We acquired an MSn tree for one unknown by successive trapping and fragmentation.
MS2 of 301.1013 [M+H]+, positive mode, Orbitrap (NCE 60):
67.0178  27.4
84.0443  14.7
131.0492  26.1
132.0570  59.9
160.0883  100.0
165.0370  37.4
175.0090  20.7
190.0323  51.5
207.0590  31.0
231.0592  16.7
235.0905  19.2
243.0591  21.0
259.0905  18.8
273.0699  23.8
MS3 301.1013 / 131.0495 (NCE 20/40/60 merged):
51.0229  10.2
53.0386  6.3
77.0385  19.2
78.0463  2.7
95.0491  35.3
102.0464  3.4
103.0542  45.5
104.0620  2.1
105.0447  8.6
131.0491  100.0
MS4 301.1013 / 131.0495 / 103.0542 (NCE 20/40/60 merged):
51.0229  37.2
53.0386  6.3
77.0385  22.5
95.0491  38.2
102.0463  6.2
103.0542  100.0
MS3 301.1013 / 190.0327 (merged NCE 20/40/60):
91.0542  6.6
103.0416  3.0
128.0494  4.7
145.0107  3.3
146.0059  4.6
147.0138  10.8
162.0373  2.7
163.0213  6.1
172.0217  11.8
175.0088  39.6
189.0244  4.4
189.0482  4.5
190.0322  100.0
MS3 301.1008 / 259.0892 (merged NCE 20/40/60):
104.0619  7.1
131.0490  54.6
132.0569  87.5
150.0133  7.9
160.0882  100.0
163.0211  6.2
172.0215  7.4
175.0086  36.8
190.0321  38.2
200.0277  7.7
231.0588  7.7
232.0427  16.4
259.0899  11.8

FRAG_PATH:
C16H17N2O2S+, minus C2H2O gives C14H15N2OS+
Formula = C16H16N2O2S
Smiles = CCOc1ccc(-c2c(C)sc3nc(=O)cc(C)n23)cc1
